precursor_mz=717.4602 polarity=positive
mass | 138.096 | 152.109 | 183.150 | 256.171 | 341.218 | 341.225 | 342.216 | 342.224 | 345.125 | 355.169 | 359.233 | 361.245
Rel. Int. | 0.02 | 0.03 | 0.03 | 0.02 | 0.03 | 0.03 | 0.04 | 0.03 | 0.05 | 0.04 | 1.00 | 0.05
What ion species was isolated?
[2M+H]+
Neutral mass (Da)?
358.2256
Formula:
C21H30N2O3
Determine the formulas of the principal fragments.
359.233 C21H31N2O3+, 183.150 C10H19N2O+
What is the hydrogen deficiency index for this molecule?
8
Structure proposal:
O=C(C1CCCc2ccccc21)N1CCC(O)(CN2CCOCC2)CC1
Instrument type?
Bruker timsTOF Pro 2
CE:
40 eV
CCS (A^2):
269.7
